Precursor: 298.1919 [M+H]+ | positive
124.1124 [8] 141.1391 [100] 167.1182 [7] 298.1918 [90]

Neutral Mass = 297.1841
Candidate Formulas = C10H25ClFN7 (+0.8 ppm), C18H23N3O (+1.7 ppm), C12H25F2N3O3 (-6.0 ppm), C15H27N3OS (-9.6 ppm); 16 CHNOPSFCl formulas within 10 ppm
Formula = C18H23N3O
Fragments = 167.1182 C9H15N2O+, 141.1391 C8H17N2+, 124.1124 C8H14N+
Smiles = O=C(NCC#Cc1ccccc1)NC1CCN2CCCCC12
Name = 3-(octahydroindolizin-1-yl)-1-(3-phenylprop-2-yn-1-yl)urea
Instrument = Bruker timsTOF Pro 2
Collision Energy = 20 eV
Ccs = 176.4
